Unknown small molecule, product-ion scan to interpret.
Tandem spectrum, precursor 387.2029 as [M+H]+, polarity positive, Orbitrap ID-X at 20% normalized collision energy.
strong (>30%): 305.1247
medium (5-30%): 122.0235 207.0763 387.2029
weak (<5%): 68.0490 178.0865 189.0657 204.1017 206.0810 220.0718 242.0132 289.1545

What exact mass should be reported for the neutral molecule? 386.1954
What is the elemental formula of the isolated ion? C20H27N4O4+
Exercise: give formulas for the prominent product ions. 305.1247 C14H17N4O4+; 289.1545 C16H21N2O3+; 207.0763 C10H11N2O3+; 206.0810 C11H12NO3+; 204.1017 C12H14NO2+; 189.0657 C10H9N2O2+; 122.0235 C6H4NO2+
Interpret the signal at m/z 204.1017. C12H14NO2+
The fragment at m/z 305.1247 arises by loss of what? C6H10
Give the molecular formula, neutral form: C20H26N4O4
rdbe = 10
Which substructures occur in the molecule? amide; alcohol; pyridine; pyrrolidine
Compound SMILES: CCc1nnc(C2CC(O)CN2C(=O)c2ccnc(OC3CCCCC3)c2)o1
